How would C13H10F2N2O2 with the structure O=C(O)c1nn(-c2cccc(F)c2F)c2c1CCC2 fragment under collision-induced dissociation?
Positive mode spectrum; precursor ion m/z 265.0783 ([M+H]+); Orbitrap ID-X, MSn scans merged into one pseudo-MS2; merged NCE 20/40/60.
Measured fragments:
**big peaks (30-100%)** 63.0229, 125.0197, 141.0259, 152.0306, 153.0384, 265.0780 [C13H11F2N2O2+]
**mid-size peaks (5-30%)** 126.0275, 151.0354
